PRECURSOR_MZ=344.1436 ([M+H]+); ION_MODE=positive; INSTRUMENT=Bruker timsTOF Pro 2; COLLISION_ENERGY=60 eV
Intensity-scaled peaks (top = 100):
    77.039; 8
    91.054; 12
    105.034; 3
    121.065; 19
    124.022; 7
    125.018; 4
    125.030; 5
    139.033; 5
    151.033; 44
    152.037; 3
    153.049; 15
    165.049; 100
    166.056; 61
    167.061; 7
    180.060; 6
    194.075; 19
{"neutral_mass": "343.1354", "precursor_ion": "C18H22N3O2S+", "fragments": "194.075 C9H12N3S+, 166.056 C8H10N2S+, 165.049 C8H9N2S+, 153.049 C7H9N2S+, 151.033 C7H7N2S+, 121.065 C8H9O+, 91.054 C7H7+, 77.039 C6H5+", "diagnostic_ions": "91.054 = benzyl/tropylium, 77.039 = phenyl", "formula": "C18H21N3O2S", "rdbe": "10", "groups": "amide, methoxy, benzene ring, imidazole, thiazole", "smiles": "COC(C(=O)N(C)Cc1c(C)nc2sc(C)cn12)c1ccccc1"}
